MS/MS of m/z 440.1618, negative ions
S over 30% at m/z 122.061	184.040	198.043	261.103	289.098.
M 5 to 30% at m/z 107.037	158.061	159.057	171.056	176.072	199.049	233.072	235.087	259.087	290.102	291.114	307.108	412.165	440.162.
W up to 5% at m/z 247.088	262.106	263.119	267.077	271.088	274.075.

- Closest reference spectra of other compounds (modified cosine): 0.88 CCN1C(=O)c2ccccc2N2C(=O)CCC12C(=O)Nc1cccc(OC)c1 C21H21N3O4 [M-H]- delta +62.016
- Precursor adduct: [M-H]-
- Monoisotopic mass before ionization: 441.1689
- What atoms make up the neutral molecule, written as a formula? C26H23N3O4
- Present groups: amide; lactam; methoxy; benzene ring
- Structure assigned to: 4-benzyl-N-(3-methoxyphenyl)-1,5-dioxo-1H,2H,3H,3aH,4H,5H-pyrrolo[1,2-a]quinazoline-3a-carboxamide
- Which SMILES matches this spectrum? N1(Cc2ccccc2)C(=O)c2ccccc2N2C(=O)CCC12C(=O)Nc1cccc(OC)c1
- Instrument: Bruker timsTOF Pro 2
- CE: 40 eV
- Collision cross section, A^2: 209.1
